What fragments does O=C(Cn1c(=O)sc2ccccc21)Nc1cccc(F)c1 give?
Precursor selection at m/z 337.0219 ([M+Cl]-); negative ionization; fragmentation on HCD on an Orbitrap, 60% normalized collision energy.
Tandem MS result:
- high: 136.0218
- mid: 134.0062 150.0010
